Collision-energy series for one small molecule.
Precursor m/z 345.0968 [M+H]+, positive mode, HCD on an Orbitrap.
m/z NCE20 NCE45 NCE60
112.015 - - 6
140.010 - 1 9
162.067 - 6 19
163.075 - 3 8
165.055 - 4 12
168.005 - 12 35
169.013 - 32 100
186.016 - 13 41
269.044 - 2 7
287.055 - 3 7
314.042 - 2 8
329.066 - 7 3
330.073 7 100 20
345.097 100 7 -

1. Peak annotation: 330.073 C17H14O7+; 165.055 C9H9O3+
2. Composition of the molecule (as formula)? C18H16O7
3. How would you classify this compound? Phenylpropanoids and polyketides > Flavonoids > O-methylated flavonoids
4. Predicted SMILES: COc1ccc(-c2cc(=O)c3c(O)c(OC)c(O)cc3o2)cc1OC
5. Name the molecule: Eupatilin
